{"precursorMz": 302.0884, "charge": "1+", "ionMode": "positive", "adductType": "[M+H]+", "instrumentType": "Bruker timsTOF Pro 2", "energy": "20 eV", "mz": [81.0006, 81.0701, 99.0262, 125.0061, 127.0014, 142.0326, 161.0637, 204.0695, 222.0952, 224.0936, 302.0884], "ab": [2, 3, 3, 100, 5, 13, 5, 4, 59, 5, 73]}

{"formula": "C13H19NO3S2", "groups": "amide; thiophene", "smiles": "O=S(C)(=O)C1CCCC(NC(=O)c2ccc(C)s2)C1", "name": "N-(3-methanesulfonylcyclohexyl)-5-methylthiophene-2-carboxamide"}
